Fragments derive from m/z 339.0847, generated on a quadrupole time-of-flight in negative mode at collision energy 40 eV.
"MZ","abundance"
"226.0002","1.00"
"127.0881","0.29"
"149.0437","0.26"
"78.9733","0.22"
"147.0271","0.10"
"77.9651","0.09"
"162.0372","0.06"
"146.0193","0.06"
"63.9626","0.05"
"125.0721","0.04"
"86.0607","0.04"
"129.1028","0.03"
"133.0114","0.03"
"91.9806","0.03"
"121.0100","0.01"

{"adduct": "[M-H]-", "neutral_mass": "340.0915", "fragments": "226.0002 C9H8NO2S2-; 149.0437 C9H9S-; 147.0271 C9H7S-; 146.0193 C9H6S-; 127.0881 C6H11N2O-; 78.9733 HNO2S-; 77.9651 NO2S-; 63.9626 O2S-", "formula": "C15H20N2O3S2", "rdbe": "7", "smiles": "Cc1sc2ccccc2c1S(=O)(=O)NCCNC(=O)C(C)C", "name": "2-methyl-N-[2-(2-methyl-1-benzothiophene-3-sulfonamido)ethyl]propanamide"}
